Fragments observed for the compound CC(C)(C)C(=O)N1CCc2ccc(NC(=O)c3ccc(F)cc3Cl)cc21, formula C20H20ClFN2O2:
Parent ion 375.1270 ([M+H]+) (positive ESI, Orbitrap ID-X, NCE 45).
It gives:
STRONG, over 30%: 57.0697 [C4H9+] 136.0754. MEDIUM, 5 to 30%: 156.9848 [C7H3ClFO+] 291.0694 [C15H13ClFN2O+]. WEAK, up to 5%: 118.0649 [C8H8N+] 133.0757 [C8H9N2+] 273.0591 [C15H11ClFN2+].
